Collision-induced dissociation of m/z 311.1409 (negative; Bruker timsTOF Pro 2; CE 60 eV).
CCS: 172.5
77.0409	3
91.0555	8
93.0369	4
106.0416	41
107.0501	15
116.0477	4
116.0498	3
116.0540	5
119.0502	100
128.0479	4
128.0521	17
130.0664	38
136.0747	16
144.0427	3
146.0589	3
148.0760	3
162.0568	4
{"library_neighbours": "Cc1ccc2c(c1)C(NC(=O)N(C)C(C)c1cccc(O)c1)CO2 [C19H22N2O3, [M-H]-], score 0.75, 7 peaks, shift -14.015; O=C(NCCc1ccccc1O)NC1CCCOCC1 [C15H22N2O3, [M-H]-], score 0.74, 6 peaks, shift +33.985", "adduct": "[M-H]-", "formula": "C18H20N2O3", "precursor_ion": "C18H19N2O3-", "fragments": "130.0664 C9H8N-; 119.0502 C8H7O-; 106.0416 C7H6O-", "smiles": "O=C(NCCc1cccc(O)c1)NC1c2ccccc2CC1O"}
